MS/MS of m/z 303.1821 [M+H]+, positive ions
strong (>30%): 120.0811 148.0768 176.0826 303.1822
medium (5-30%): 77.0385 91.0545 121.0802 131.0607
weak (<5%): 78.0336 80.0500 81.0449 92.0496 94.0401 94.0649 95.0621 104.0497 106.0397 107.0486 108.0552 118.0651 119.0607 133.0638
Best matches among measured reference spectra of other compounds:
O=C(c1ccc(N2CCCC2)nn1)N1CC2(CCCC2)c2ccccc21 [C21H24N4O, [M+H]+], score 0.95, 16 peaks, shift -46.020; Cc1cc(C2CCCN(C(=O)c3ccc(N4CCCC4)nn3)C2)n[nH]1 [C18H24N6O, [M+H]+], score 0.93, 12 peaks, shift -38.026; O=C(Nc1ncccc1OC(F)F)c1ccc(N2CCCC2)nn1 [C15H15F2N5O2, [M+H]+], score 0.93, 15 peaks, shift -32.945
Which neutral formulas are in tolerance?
C9H22N10S (-0.5 ppm), C16H22N4O2 (+1.8 ppm), C11H23ClN8 (+4.6 ppm), C11H22F4N4O (+6.1 ppm), C13H26N4O2S (-9.3 ppm); 16 CHNOPSFCl formulas within 10 ppm
What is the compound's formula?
C16H22N4O2
Write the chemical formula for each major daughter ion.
176.0826 C9H10N3O+, 131.0607 C8H7N2+, 120.0811 C8H10N+
How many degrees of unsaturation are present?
8
Annotated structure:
O=C(c1ccc(N2CCCC2)nn1)N1CCC2(CCOC2)C1
Instrument:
Bruker timsTOF Pro 2
Collision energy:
stepped 20/40/60 eV
CCS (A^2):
176.3
